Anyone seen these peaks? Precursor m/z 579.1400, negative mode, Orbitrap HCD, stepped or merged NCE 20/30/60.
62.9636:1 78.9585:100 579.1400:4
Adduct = [M-H]-
Candidate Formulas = C22H31Cl2F5N4O2S (+1.3 ppm), C23H26FN6O9P (-1.7 ppm), C16H32F3N2O15P (-3.4 ppm), C21H35Cl2F5O6S (+3.7 ppm); 425 CHNOPSFCl formulas within 5 ppm
Formula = C23H26FN6O9P
Fragments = 78.9585 O3P-
Class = Benzenoids > Benzene and substituted derivatives > Aniline and substituted anilines
Groups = lactam; methoxy; aniline nitrogen; phosphate; benzene ring; pyridine; pyrimidine
Smiles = COc1cc(Nc2ncc(F)c(Nc3ccc4c(n3)N(COP(=O)(O)O)C(=O)C(C)(C)O4)n2)cc(OC)c1OC
Name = Fostamatinib
